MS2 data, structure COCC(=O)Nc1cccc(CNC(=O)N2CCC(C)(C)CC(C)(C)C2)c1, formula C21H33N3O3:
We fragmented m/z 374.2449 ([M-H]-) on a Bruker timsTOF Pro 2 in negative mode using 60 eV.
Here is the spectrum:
ABUNDANT, over 30%: 147.057 [C8H7N2O-],219.077 [C11H11N2O3-]
LESS ABUNDANT, 5 to 30%: 92.050 [C6H6N-],117.044 [C7H5N2-],119.061 [C7H7N2-],132.045 [C8H6NO-],164.071 [C9H10NO2-],191.081 [C10H11N2O2-]
LOW ABUNDANCE, up to 5%: 89.027 [C6H3N-],118.029 [C7H4NO-],120.045 [C7H6NO-],121.079
